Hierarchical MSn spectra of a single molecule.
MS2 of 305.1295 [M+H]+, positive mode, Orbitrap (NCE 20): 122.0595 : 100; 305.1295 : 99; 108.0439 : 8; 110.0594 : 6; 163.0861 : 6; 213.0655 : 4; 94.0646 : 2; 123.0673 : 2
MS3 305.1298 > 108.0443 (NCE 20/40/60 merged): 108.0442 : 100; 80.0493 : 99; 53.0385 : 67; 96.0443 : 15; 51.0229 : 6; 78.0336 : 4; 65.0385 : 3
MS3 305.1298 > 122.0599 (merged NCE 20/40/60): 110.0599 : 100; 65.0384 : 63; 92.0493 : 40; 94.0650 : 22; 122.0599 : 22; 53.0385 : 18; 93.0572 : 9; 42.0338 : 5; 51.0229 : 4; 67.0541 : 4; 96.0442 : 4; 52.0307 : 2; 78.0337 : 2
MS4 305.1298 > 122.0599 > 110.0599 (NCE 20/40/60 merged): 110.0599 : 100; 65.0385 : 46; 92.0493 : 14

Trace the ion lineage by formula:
C16H18FN2O3+ -(C10H12FNO2)-> C6H6NO+
C16H18FN2O3+ -(C9H10FNO2)-> C7H8NO+ -(C)-> C6H8NO+
Q: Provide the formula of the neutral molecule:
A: C16H17FN2O3
Q: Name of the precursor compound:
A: 2-(4-FLUOROPHENOXY)-N-[(2-METHOXYPYRIDIN-3-YL)METHYL]-N-METHYLACETAMIDE
Q: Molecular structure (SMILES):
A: COc1ncccc1CN(C)C(=O)COc1ccc(F)cc1
